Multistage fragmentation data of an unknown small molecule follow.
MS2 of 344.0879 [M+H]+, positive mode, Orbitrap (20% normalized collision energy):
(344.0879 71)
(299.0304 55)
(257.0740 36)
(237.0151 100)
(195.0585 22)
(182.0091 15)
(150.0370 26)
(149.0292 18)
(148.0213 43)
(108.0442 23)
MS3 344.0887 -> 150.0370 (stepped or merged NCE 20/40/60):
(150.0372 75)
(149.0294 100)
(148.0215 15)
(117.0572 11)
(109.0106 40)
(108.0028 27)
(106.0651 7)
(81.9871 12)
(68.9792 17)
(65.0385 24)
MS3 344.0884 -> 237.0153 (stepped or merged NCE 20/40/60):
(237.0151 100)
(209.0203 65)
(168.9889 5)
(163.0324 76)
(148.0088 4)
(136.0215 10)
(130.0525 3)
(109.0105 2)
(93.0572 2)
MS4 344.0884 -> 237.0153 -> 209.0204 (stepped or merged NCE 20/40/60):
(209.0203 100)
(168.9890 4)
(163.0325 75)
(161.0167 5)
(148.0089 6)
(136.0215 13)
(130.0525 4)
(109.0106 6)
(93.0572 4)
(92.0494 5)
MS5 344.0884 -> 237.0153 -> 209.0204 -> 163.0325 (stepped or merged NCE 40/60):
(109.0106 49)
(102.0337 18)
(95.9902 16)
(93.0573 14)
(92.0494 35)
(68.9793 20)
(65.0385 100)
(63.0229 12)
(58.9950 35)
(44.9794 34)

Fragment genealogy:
C17H18N3OS2+ -(C9H10N2OS)-> C8H8NS+
FORMULA: C17H17N3OS2
SMILES: CCNC(=S)Nc1ccc(OCc2nc3ccccc3s2)cc1
